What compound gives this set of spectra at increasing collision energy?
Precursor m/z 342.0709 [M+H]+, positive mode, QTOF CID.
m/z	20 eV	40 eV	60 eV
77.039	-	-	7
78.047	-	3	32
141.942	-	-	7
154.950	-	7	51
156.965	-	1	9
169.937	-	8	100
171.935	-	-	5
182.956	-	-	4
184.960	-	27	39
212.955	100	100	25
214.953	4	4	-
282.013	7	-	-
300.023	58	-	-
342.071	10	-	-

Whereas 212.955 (C8H6BrO2+) is the most intense fragment under gentle conditions, 169.937 (C6H3BrO+) prevails under harsh ones.
Question: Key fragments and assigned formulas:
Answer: 300.023 C12H15BrNO3+; 212.955 C8H6BrO2+; 184.960 C7H6BrO+; 169.937 C6H3BrO+; 154.950 C6H4Br+; 78.047 C6H6+
Question: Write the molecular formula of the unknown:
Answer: C15H20BrNO3
Question: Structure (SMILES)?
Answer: COc1ccc(Br)c(C(=O)NC2CC(OC(C)C)C2)c1
Question: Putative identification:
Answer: 2-bromo-5-methoxy-N-[(1s,3s)-3-(propan-2-yloxy)cyclobutyl]benzamide
